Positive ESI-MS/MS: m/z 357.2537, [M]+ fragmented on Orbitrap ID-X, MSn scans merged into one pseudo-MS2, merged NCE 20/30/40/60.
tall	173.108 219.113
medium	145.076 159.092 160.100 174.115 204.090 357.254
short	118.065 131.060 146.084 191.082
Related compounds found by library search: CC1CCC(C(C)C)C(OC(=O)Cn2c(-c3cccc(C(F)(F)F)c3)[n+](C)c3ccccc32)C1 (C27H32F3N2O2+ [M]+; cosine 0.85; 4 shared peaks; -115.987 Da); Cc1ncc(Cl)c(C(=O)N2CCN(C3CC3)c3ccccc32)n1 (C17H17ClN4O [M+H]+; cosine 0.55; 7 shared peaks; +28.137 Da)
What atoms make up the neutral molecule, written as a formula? C22H33N2O2+
Which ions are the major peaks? 219.113 C12H15N2O2+, 173.108 C11H13N2+, 145.076 C9H9N2+
What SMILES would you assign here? c12ccccc1n(CC(=O)OC1CC(C)CCC1C(C)C)c(CC)[n+]2C
